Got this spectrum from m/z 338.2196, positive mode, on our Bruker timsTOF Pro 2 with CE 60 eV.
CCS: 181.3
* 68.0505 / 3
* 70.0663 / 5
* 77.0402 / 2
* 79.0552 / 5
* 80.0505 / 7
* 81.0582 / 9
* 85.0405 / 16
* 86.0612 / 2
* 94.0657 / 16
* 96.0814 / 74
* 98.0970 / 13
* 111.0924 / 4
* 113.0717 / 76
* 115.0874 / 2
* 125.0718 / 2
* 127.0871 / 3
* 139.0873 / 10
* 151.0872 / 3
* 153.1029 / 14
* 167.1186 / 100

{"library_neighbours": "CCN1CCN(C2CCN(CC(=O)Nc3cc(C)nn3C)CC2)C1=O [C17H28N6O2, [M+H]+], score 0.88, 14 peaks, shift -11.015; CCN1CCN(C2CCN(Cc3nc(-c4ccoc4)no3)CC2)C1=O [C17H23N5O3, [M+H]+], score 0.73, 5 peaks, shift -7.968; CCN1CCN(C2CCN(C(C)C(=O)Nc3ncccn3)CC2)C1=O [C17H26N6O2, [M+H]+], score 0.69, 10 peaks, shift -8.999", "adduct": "[M+H]+", "formula": "C16H27N5O3", "fragments": "167.1186 C9H15N2O+, 153.1029 C8H13N2O+, 139.0873 C7H11N2O+, 113.0717 C5H9N2O+, 98.0970 C6H12N+, 96.0814 C6H10N+, 94.0657 C6H8N+, 85.0405 C3H5N2O+", "smiles": "CCN1CCN(C2CCN(Cc3nc(CCOC)no3)CC2)C1=O"}
